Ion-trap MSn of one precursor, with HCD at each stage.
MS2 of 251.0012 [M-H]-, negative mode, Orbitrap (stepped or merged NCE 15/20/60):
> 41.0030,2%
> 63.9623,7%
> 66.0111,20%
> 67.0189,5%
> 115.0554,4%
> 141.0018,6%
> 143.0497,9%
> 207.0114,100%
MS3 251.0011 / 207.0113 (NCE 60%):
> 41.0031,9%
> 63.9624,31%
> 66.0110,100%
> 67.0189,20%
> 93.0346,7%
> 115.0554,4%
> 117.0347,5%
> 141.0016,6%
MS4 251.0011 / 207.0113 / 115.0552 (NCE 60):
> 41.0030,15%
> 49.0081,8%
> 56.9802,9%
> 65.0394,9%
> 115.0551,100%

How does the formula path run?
C11H7O5S-, minus CO2 gives C10H7O3S-
{"formula": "C11H8O5S", "smiles": "c1cccc(S(=O)(=O)c2occc2C(=O)O)c1"}
